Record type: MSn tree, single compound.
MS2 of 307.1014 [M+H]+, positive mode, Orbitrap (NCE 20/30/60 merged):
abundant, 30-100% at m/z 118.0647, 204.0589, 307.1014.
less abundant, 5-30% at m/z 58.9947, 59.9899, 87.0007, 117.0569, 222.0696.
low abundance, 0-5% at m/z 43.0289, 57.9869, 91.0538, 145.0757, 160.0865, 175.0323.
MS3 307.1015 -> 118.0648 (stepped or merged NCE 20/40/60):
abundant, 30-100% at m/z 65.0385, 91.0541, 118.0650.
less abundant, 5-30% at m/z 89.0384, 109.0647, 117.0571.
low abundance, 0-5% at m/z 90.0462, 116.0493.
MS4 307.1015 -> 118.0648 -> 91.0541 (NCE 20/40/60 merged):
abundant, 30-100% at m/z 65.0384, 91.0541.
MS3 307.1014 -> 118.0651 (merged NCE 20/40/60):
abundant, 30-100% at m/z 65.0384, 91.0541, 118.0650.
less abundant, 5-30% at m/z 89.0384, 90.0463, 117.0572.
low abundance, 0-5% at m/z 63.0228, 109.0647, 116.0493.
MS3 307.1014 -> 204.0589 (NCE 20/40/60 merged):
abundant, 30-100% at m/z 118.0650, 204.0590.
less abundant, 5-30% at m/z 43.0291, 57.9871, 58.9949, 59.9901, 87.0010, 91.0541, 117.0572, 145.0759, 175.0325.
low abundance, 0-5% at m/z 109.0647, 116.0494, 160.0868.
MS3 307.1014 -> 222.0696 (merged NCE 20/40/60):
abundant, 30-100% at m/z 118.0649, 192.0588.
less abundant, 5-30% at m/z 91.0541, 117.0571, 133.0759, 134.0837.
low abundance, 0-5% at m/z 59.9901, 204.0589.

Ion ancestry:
C17H15N4S+ -(C9H7N3S)-> C8H8N+ -(CHN)-> C7H7+
C17H15N4S+ -(C7H5N)-> C10H10N3S+
{"formula": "C17H14N4S", "smiles": "Cc1cccc(-c2nc3n(n2)N=C(c2ccccc2)CS3)c1"}
